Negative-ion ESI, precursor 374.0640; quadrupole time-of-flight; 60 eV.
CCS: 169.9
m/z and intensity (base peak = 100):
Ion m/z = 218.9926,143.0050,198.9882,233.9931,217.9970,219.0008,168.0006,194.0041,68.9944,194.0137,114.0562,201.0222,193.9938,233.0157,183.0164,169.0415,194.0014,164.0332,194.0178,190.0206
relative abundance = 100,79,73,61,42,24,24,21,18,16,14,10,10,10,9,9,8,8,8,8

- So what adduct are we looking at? [M-H]-
- Proposed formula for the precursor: C14H12ClF3N5O2-
- What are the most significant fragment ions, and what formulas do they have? 114.0562 C5H8NO2-, 68.9944 CF3-
- Assigned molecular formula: C14H13ClF3N5O2
- Hydrogen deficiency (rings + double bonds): 9
- Write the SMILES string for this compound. O=C(O)C1CCCN1Cc1nnnn1-c1ccc(Cl)cc1C(F)(F)F
